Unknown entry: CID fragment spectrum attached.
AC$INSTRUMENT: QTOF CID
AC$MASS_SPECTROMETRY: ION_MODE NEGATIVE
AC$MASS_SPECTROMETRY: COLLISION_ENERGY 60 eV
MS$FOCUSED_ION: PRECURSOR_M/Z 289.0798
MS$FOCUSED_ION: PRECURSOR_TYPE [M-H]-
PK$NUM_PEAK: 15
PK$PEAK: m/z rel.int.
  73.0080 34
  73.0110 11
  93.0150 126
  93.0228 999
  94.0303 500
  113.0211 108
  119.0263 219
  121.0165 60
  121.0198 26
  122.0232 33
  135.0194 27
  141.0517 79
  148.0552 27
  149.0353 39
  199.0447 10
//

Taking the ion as [M-H]-, the neutral mass is 289.0798 + 1.0073 = 290.0871 Da.
formula_candidates=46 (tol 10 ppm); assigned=C15H12F2N2O2; error=+1.4 ppm; rdbe=10
Working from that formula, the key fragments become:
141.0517 C8H7F2-, loss of C7H4N2O2
121.0165 C6H3NO2-, loss of C9H8F2N
113.0211 C6H3F2-, loss of C9H8N2O2
94.0303 C5H4NO-, loss of C10H7F2NO
93.0150 C6H2F-, loss of C9H9FN2O2
Rough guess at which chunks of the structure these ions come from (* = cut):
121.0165 *C(=O)c1ccc(O)nc1
113.0211 *c1c(F)ccc(F)c1*
94.0303 *c1ccc(O)nc1
These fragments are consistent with 5-(5,8-difluoro-1,2,3,4-tetrahydroisoquinoline-2-carbonyl)pyridin-2-ol, C15H12F2N2O2 (O=C(c1ccc(O)nc1)N1CCc2c(F)ccc(F)c2C1).
